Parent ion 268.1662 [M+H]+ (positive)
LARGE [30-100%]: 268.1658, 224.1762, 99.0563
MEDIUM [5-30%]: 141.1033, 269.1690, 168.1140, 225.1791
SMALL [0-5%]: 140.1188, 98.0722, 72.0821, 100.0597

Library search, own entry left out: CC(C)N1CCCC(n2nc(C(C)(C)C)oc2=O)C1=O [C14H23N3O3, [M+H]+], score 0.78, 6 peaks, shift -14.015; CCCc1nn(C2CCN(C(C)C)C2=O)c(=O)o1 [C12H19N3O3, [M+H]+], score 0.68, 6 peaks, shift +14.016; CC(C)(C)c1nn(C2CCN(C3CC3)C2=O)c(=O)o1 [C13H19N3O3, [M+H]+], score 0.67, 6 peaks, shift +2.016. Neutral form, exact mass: 267.1583. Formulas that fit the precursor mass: C13H21N3O3 (+2.4 ppm), C11H23F2N3S (+3.2 ppm), C11H26NO4P (-3.8 ppm), C12H26ClNO3 (-4.5 ppm); 10 CHNOPSFCl formulas within 10 ppm. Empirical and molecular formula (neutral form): C13H21N3O3. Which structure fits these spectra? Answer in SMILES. CC(C)N1CCC(n2nc(C(C)(C)C)oc2=O)C1=O. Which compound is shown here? 5-tert-butyl-3-[2-oxo-1-(propan-2-yl)pyrrolidin-3-yl]-2,3-dihydro-1,3,4-oxadiazol-2-one. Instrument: Bruker timsTOF Pro 2. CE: 20/40/60 eV combined. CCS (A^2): 165.0.
